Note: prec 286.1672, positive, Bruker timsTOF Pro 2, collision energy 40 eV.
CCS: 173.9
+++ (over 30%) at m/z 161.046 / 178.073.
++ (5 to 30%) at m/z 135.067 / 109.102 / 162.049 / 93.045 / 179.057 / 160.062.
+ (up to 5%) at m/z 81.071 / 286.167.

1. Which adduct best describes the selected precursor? [M+H]+
2. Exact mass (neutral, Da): 285.1590
3. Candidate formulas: C12H20FN5O2 (-0.6 ppm), C13H24N3O2P (-2.4 ppm), C15H19N5O (+3.4 ppm), C14H23NO5 (+8.1 ppm), C12H23N5OS (-8.4 ppm); 14 CHNOPSFCl formulas within 10 ppm
4. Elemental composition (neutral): C15H19N5O
5. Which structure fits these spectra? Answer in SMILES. Cc1ccnc2nc(C(=O)NCC3CC4CCC3C4)nn12
